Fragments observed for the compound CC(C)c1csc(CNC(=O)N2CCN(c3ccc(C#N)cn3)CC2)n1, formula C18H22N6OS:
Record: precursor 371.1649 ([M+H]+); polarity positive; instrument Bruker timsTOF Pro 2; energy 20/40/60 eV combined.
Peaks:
183.060/100  140.054/100  189.114/19  146.072/12  99.027/10  85.011/10  371.166/8  79.055/8  185.057/5  172.087/5  142.050/5  100.034/5  113.043/5  173.084/4  107.073/4  103.030/4  94.066/3  77.039/3  215.093/2
CCS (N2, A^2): 183.8
